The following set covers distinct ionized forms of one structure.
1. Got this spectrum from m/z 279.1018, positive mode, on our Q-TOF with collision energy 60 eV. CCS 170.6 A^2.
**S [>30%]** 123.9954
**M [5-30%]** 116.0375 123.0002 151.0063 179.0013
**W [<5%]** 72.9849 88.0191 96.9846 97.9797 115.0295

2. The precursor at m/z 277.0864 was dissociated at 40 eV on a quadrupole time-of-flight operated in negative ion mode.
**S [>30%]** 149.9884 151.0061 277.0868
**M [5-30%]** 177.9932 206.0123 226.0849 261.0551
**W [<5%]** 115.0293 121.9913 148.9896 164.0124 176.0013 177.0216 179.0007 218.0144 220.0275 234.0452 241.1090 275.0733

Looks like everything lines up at 278.0945 from 279.1018 as [M+H]+; 278.0937 from 277.0864 as [M-H]- neutral.
- Composition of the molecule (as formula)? C13H15ClN4O
- Which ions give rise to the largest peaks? from the [M+H]+ precursor, 179.0013 C8H4ClN2O+, 151.0063 C7H4ClN2+, 116.0375 C7H4N2+, 115.0295 C7H3N2+
- Can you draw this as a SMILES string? CN1CCN(C(=O)c2n[nH]c3ccc(Cl)cc23)CC1
